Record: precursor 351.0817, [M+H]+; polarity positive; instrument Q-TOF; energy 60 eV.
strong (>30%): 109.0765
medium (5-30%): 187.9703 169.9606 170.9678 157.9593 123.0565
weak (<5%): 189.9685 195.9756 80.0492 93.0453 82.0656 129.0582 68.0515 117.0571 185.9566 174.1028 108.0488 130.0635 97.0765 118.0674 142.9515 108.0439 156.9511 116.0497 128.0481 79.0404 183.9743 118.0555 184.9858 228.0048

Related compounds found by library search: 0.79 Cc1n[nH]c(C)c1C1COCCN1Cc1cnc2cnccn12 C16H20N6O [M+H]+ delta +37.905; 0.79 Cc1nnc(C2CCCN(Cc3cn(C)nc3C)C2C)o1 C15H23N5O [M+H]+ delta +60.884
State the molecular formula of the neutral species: C15H19BrN4O
Putative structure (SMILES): Cc1c(CNC2CCOC2c2cncc(Br)c2)cnn1C
